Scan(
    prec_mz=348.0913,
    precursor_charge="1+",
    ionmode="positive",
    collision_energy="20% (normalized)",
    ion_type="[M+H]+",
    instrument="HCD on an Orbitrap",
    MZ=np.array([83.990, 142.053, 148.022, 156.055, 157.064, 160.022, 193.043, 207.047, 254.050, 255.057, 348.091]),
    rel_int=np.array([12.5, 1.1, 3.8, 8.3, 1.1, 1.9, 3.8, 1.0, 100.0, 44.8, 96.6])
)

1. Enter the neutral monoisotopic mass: 347.0841
2. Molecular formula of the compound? C18H13N5OS
3. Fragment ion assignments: 254.050 C12H8N5S+
4. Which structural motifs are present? benzene ring, indole
5. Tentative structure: c1ccc2[nH]c(-c3nn4c(COc5ccccc5)nnc4s3)cc2c1
